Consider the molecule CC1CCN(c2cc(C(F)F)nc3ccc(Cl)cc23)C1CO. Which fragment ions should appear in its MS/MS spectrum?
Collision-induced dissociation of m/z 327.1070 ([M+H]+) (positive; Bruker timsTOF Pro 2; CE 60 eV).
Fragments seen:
150.0110(58);174.0109(58);181.0096(40);186.0607(53);194.0175(23)
209.0281(71);213.0159(43);221.0279(100);235.0435(28);240.0387(60)
241.0352(90);255.0496(28)
Collision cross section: 173.8
